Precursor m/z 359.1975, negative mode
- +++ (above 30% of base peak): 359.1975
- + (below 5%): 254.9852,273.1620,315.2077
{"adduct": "[M-H]-", "candidate_formulas": "C20H28N2O4 (-0.4 ppm), C20H34ClFS (-1.7 ppm), C23H27F3 (-4.7 ppm); 23 CHNOPSFCl formulas within 5 ppm", "formula": "C20H28N2O4", "rdbe": "8", "smiles": "CC(C)N(C)C(=O)C1CCN(C(=O)CCc2ccc(C(=O)O)cc2)CC1", "instrument": "Orbitrap ID-X", "collision_energy": "NCE 20"}
